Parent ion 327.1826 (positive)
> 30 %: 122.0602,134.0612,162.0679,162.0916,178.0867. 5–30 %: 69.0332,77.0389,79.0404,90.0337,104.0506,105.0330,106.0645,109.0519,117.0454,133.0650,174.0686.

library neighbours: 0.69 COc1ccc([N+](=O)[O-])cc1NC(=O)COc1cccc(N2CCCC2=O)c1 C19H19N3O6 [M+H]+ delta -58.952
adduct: [M+H]+
candidate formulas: C18H22N4O2 (+3.2 ppm), C13H28FN2O4P (-5.4 ppm), C13H20F2N8 (-7.9 ppm); 32 CHNOPSFCl formulas within 10 ppm
formula: C18H22N4O2
precursor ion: C18H23N4O2+
fragments: 162.0916 C10H12NO+; 162.0679 C8H8N3O+; 134.0612 C8H8NO+; 122.0602 C7H8NO+; 79.0404 C5H5N+
groups: amide; benzene ring
smiles: c1ccc(-n2cncn2)cc1OCC(=O)N(C1CCCC1)C1CC1
instrument: Bruker timsTOF Pro 2
collision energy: 60 eV
ccs: 180.2
